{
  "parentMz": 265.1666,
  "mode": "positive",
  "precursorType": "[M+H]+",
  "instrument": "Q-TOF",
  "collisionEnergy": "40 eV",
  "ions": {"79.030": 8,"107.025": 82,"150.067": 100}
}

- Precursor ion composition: C13H21N4O2+
- What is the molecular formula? C13H20N4O2
- Total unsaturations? 6
- Deduced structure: CC1(C)COCCN1CCNC(=O)c1cncnc1
- Which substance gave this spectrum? N-[2-(3,3-dimethylmorpholin-4-yl)ethyl]pyrimidine-5-carboxamide
